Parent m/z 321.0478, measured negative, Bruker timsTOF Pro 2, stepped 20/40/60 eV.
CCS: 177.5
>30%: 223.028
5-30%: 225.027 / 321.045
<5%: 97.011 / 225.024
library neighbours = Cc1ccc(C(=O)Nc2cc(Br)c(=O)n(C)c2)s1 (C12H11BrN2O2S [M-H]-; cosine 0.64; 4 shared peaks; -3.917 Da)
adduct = [M-H]-
formula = C15H15ClN2O2S
fragments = 223.028 C10H8ClN2O2-
smiles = Cc1ccc(C(=O)NCC(=O)NCc2ccc(Cl)cc2)s1
